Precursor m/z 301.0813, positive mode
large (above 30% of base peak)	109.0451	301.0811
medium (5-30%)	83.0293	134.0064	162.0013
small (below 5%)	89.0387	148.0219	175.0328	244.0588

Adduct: [M+H]+
Candidate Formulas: C16H13FN2OS (+2.5 ppm), C8H17N2O8P (+5.9 ppm), C8H9F5N6O (-5.9 ppm), C10H13ClF4N4 (-8.2 ppm), C9H14F2N2O7 (-9.6 ppm); 56 CHNOPSFCl formulas within 10 ppm
Formula: C16H13FN2OS
Fragments: 175.0328 C9H7N2S+, 162.0013 C8H4NOS+, 134.0064 C7H4NS+, 109.0451 C7H6F+
Rdbe: 11
Smiles: CN(Cc1cccc(F)c1)C(=O)c1ccc2ncsc2c1
Instrument: Bruker timsTOF Pro 2
Collision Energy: 20/40/60 eV combined
Ccs: 169.3
